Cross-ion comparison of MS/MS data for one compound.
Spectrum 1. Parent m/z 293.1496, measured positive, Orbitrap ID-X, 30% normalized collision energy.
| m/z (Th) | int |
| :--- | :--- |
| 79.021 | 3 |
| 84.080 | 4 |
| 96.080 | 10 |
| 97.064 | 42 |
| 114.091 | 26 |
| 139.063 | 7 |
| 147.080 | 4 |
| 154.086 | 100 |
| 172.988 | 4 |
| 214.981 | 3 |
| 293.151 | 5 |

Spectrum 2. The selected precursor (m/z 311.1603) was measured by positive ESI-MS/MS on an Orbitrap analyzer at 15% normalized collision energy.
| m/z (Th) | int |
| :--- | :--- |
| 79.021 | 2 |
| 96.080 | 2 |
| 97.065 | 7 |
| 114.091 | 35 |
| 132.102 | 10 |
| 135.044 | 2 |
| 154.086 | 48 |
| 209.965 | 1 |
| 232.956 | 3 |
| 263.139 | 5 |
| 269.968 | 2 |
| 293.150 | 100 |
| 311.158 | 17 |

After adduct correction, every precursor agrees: 310.1529 from 293.1496 as [M+H-H2O]+, 310.1530 from 311.1603 as [M+H]+.
1. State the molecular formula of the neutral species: C15H22N2O5
2. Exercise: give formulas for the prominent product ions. from the [M+H]+ precursor, 293.150 C15H21N2O4+, 154.086 C8H12NO2+, 132.102 C6H14NO2+, 114.091 C6H12NO+, 97.065 C6H9O+
3. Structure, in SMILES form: COc1ccc(NC(=O)NCC2(O)CCOCC2)c(OC)c1
